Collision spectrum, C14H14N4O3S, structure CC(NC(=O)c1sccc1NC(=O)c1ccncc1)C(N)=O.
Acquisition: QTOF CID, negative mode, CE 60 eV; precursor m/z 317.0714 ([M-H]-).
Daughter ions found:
**30-100%** 78.0350; 123.9859; 175.0335; 176.0171; 201.0133
**5-30%** 95.9912; 124.0228; 141.0464; 148.0099; 148.0231; 149.0185; 173.0165; 174.0257
**0-5%** 70.9836; 113.0355; 129.0450; 134.0071; 143.0613; 147.0153; 228.0228
